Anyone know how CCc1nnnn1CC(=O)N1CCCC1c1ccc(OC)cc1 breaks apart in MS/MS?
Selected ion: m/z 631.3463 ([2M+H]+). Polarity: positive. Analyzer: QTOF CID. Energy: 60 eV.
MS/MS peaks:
70.065 79 C4H8N+
121.066 21 C8H9O+
132.056 16
146.070 20
147.079 30 C10H11O+
161.097 94 C11H13O+
176.109 12
201.091 11 C13H13O2+
218.116 100 C13H16NO2+
273.159 13
Collision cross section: 259.7
